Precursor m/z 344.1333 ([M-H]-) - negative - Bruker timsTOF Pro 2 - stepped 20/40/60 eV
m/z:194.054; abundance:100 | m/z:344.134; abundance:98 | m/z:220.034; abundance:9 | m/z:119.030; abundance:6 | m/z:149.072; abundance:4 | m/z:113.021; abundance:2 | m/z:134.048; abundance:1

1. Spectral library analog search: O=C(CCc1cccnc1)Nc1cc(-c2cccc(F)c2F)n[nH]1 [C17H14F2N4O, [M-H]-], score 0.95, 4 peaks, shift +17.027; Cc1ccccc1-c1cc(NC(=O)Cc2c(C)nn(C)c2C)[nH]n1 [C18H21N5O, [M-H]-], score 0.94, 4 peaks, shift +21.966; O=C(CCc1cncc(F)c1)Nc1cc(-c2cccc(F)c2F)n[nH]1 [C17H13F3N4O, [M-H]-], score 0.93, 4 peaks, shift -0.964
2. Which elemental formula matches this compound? C17H17F2N5O
3. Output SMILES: Cc1nn(C)c(C)c1CC(=O)Nc1cc(-c2c(F)cccc2F)[nH]n1
